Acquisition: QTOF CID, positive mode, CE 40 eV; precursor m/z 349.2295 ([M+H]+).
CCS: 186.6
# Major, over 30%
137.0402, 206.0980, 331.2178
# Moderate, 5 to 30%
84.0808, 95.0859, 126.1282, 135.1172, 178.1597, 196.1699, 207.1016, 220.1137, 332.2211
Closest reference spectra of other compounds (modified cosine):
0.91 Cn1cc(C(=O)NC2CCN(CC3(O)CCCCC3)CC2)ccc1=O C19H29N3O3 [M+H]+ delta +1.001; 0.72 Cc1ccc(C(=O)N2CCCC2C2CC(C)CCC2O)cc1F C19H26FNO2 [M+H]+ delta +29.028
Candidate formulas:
C20H29FN2O2 (+2.6 ppm), C15H30ClFN6 (+5.1 ppm), C15H29F5N2O (+6.4 ppm), C18H37O2PS (-8.5 ppm), C25H29F (-8.9 ppm); 22 CHNOPSFCl formulas within 10 ppm
Candidate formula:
C20H29FN2O2
Detected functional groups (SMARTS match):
amide; alcohol; tertiary amine; benzene ring; piperidine; aryl fluoride
Canonical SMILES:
Cc1cccc(C(=O)NC2CCN(CC3(O)CCCCC3)CC2)c1F
What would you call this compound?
2-fluoro-N-{1-[(1-hydroxycyclohexyl)methyl]piperidin-4-yl}-3-methylbenzamide
